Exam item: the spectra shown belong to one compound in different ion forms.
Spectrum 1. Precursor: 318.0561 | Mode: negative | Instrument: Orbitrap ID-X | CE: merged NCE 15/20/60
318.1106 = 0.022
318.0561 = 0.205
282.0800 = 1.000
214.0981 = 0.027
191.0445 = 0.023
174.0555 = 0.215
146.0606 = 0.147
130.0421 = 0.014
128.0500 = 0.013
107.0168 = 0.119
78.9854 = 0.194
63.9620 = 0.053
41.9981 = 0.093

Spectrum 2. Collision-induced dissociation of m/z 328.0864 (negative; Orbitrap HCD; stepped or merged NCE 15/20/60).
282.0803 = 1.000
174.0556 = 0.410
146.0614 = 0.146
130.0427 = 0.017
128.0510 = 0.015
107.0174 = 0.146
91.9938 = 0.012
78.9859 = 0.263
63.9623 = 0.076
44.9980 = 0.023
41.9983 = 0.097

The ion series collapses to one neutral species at 283.0867 from 318.0561 as [M+Cl]-, 283.0882 from 328.0864 as [M+HCOO]-.
formula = C13H17NO4S
fragments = from the [M+Cl]- precursor, 282.0800 C13H16NO4S-; 174.0555 C10H8NO2-; 146.0606 C9H8NO-; 107.0168 C3H7O2S-; 78.9854 CH3O2S-
smiles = CC(C(=O)NC1c2ccccc2CC1O)S(C)(=O)=O
